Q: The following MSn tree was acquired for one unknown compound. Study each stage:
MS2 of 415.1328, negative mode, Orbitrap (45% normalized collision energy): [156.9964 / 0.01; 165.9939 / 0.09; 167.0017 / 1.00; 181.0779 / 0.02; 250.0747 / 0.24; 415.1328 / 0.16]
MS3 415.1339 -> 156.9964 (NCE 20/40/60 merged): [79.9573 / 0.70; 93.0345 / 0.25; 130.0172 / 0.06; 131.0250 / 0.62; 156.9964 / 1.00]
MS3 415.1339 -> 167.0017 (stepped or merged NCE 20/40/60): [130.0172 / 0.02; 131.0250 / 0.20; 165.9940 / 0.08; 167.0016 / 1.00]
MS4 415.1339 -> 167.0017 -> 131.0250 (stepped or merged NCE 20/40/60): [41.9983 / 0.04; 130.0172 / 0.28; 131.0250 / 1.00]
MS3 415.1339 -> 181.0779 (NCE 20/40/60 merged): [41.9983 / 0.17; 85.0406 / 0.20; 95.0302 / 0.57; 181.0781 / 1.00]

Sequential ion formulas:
C21H21ClFN4O2- -(C14H17FN2O)-> C7H4ClN2O- -(ClH)-> C7H3N2O-
C21H21ClFN4O2- -(C12H11ClN2O)-> C9H10FN2O-
Adduct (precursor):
[M-H]-
Formula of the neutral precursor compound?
C21H22ClFN4O2
Assigned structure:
C1CC(n2c(=O)[nH]c3cc(Cl)ccc32)CCN1CCNC(=O)c1ccc(F)cc1
Compound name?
Halopemide
